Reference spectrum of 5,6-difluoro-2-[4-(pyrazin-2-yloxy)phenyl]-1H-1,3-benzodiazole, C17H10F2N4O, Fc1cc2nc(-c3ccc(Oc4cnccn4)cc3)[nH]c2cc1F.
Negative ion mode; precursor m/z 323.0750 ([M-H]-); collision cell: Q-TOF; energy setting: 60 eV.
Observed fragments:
- Strong [above 30% of base peak]: 216.051 [C12H6F2N2-], 254.053
- Medium [5-30%]: 177.027, 215.042 [C12H5F2N2-], 244.046 [C13H6F2N2O-], 267.062
- Weak [below 5%]: 190.034, 227.042 [C13H5F2N2-], 228.050 [C13H6F2N2-], 234.046, 243.037 [C13H5F2N2O-]
Collision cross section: 185.9
